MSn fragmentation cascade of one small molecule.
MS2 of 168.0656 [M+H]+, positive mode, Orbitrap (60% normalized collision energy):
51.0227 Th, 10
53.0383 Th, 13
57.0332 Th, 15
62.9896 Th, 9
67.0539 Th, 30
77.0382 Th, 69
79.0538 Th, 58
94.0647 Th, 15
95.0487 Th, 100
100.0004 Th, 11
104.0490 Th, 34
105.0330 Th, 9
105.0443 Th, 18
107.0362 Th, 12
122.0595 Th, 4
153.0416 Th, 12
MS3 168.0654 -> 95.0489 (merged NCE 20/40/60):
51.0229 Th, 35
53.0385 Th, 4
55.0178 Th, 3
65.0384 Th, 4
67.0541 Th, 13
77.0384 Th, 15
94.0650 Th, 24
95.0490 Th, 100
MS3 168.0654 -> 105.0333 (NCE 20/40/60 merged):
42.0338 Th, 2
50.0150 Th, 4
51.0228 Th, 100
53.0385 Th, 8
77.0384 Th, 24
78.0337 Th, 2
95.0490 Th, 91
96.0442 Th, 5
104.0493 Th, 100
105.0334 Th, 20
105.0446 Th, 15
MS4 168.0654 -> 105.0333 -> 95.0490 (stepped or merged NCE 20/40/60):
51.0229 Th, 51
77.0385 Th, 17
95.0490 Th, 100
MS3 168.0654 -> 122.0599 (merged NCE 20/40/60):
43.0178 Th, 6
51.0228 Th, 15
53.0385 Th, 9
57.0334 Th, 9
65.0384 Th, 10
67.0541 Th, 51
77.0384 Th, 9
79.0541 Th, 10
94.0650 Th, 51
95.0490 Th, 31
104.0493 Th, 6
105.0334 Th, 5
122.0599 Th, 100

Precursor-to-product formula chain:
C8H10NO3+ -(CH5NO2)-> C7H5O+
C8H10NO3+ -(CH2O2)-> C7H8NO+
FORMULA	C8H9NO3
SMILES	CCc1cc(C(=O)O)cc(=O)[nH]1
